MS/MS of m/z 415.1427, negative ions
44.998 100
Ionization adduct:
[M+HCOO]-
Elemental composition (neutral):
C19H19FN4O3
What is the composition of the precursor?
C20H20FN4O5-
Elucidated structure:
CCOC(=O)c1cn(CC)c2cc(-n3cc(C4CC4)nn3)c(F)cc2c1=O
Instrument:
Orbitrap ID-X
Which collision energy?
60% (normalized)
